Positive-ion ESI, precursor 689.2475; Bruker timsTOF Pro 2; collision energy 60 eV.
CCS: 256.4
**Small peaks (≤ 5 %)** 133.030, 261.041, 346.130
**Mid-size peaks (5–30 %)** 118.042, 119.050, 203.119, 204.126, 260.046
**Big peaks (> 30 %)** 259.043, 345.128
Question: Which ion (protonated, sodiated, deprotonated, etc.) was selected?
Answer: [2M+H]+
Question: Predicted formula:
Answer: C18H20N2O3S
Question: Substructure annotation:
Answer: amide; sulfone; primary amine; benzene ring; pyrrolidine
Question: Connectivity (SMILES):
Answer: NC1CCN(C(=O)c2cccc(CS(=O)(=O)c3ccccc3)c2)C1
